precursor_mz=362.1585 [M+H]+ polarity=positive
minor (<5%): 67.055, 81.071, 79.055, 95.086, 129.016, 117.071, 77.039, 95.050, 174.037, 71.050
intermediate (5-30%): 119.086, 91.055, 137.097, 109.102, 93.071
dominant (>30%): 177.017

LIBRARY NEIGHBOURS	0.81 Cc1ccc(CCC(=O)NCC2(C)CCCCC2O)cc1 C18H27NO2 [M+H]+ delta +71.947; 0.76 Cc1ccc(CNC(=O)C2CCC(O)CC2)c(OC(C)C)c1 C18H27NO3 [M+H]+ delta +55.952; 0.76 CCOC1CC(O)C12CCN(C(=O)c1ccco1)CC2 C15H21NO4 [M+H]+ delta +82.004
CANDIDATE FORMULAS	C17H22F3NO4 (+3.1 ppm), C15H27N3O3S2 (+5.1 ppm), C20H27NOS2 (-6.0 ppm), C12H20F5N5O2 (-6.9 ppm); 71 CHNOPSFCl formulas within 10 ppm
FORMULA	C17H22F3NO4
FRAGMENTS	177.017 C7H4F3O2+; 109.102 C8H13+; 91.055 C7H7+; 67.055 C5H7+
SMILES	COC(=O)C(CNC(=O)c1c(C(F)(F)F)coc1C)CC1CCCC1
NAME	methyl 2-(cyclopentylmethyl)-3-{[2-methyl-4-(trifluoromethyl)furan-3-yl]formamido}propanoate
INSTRUMENT	Bruker timsTOF Pro 2
COLLISION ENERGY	40 eV
CCS	178.9
